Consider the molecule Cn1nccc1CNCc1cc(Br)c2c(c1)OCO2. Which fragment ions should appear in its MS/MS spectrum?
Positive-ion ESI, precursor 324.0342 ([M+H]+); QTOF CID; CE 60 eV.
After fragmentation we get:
Dominant: [75.023 [C6H3+],76.031 [C6H4+],78.047 [C6H6+],83.061 [C4H7N2+],154.949 [C6H4Br+],182.944 [C7H4BrO+],212.955 [C8H6BrO2+]]
Intermediate: [74.015 [C6H2+],77.038 [C6H5+],156.965 [C6H6Br+]]
Minor: [95.060 [C5H7N2+],142.949 [C5H4Br+]]
